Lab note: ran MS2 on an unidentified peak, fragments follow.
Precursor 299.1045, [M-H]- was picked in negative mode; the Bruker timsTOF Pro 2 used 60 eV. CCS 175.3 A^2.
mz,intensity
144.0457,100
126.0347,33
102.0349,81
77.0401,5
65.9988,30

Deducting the [M-H]- adduct from the precursor gives 299.1045 + 1.0073 = 300.1118 Da.
Against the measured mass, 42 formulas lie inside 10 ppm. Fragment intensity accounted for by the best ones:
C9H16N8O2S +0.3 ppm, 100%
C16H16N2O4 +2.6 ppm, 100%
C14H13FN6O -5.7 ppm, 100%
C10H17N6O3P +6.0 ppm, 100%
C16H17ClN4 -8.0 ppm, 100%
Equal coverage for C16H16N2O4 and C16H17ClN4 in the MS/MS; the formula we report is C16H16N2O4 (+2.6 ppm, RDBE 10).
Breaking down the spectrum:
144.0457 C9H6NO-, loss of C7H9NO3
126.0347 C9H4N-, loss of C7H11NO4
77.0401 C6H5-, loss of C10H10N2O4
65.9988 C3NO-, loss of C13H15NO3
The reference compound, c1(-c2cc(C(=O)N3CCCCC3C(=O)O)no2)ccccc1, has the formula C16H16N2O4.
